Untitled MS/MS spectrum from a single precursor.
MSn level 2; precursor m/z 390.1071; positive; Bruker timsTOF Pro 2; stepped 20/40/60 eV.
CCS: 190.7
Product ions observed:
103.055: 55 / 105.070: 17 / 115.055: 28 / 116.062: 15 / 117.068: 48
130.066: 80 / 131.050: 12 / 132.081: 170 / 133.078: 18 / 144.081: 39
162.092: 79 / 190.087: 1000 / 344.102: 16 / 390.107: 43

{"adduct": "[M+H]+", "neutral_mass": "389.0987", "precursor_ion": "C19H15F3N3O3+", "fragments": "162.092 C10H12NO+, 132.081 C9H10N+, 130.066 C9H8N+, 117.068 C9H9+, 103.055 C8H7+", "formula": "C19H14F3N3O3", "rdbe": "13", "groups": "carboxylic acid, tertiary amine, benzene ring, aryl fluoride", "smiles": "O=C(O)C1CN(Cc2nc(-c3cc(F)c(F)c(F)c3)no2)Cc2ccccc21"}
